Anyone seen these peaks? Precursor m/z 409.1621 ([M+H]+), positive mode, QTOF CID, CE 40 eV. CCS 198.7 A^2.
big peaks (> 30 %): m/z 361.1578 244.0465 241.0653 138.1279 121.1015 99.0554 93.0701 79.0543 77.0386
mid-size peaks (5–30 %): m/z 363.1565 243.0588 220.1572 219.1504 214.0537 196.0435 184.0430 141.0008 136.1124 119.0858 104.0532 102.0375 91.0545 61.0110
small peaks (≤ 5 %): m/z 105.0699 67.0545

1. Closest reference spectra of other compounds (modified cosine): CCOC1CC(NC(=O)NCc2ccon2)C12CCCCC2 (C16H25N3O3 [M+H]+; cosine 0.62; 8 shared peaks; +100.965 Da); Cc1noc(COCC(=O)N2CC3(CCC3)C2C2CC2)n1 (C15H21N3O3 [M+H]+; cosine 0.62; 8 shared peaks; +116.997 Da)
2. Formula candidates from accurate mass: C20H28N2O3S2 (+1.7 ppm), C10H27ClFN8O4P (-4.2 ppm), C11H25N10O3PS (-5.2 ppm), C11H27F2N6O4PS (+6.9 ppm), C16H22FN8O2P (-9.6 ppm); 163 CHNOPSFCl formulas within 10 ppm
3. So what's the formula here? C20H28N2O3S2
4. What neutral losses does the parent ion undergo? CH4S (methanethiol) to 361.1578
5. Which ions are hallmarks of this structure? 77.0386 = phenyl
6. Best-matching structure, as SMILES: CSCCC(NS(=O)(=O)c1ccccc1)C(=O)NCC1CC2CC1C1CC21
